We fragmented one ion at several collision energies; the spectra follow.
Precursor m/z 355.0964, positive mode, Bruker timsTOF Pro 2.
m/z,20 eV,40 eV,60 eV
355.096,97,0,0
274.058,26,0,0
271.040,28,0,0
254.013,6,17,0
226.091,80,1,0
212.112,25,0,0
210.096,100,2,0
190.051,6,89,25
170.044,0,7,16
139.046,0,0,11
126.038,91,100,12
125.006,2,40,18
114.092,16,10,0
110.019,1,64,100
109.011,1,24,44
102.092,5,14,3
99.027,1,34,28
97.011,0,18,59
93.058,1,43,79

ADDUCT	[M+H]+
FORMULA	C13H20F2N2O3S2
SMILES	CC(C)(C)C(=O)NCCc1ccc(S(=O)(=O)NCC(F)F)s1
